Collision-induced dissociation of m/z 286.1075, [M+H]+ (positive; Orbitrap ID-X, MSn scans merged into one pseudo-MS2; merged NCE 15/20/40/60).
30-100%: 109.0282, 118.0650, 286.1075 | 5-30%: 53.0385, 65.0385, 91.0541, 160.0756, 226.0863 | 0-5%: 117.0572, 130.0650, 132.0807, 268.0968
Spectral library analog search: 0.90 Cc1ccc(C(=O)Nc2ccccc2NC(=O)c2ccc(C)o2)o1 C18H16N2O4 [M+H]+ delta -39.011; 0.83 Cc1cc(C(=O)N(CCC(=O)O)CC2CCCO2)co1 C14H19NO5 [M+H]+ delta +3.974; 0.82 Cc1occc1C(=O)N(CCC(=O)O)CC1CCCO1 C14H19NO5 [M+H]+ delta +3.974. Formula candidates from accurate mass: C7H17FN5O4P (0.0 ppm), C16H15NO4 (+0.4 ppm), C9H21ClN3O3P (-2.4 ppm), C11H18F3NO2S (-2.8 ppm), C17H11N5 (-4.3 ppm); 15 CHNOPSFCl formulas within 5 ppm. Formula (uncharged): C16H15NO4. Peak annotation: 118.0650 C8H8N+, 109.0282 C6H5O2+, 53.0385 C4H5+. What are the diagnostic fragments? 91.0541 = benzyl/tropylium. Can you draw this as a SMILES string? Cc1ccc(C(=O)N2CC(CC(=O)O)c3ccccc32)o1.
